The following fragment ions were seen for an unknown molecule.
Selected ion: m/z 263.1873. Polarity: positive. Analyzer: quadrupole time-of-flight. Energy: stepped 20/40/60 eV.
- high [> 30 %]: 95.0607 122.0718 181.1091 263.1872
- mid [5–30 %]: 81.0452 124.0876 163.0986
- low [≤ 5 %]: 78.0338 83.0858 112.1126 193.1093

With [M+H]+ as the ion type, we get M = 263.1873 - 1.0073 = 262.1800.
Only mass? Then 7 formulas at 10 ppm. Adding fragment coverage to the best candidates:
C11H23FN4O2 -1.8 ppm, 48%
C14H22N4O +2.5 ppm, 100%
C12H27N2O2P -3.8 ppm, 73%
C13H27ClN2O -4.5 ppm, 67%
C7H19FN10 +8.4 ppm, 47%
Fragment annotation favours C14H22N4O, with a +2.5 ppm error and RDBE of 6.
Working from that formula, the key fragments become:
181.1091 C8H13N4O+, loss of C6H10
163.0986 C8H11N4+, loss of C6H12O
124.0876 C6H10N3+, loss of C8H13NO
122.0718 C6H8N3+, loss of C8H15NO
95.0607 C5H7N2+, loss of C9H16N2O
Best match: N,6-dimethyl-2-(methylamino)-N-[1-(1-methylcyclopropyl)ethyl]pyrimidine-4-carboxamide (C14H22N4O), SMILES CNc1nc(C)cc(C(=O)N(C)C(C)C2(C)CC2)n1
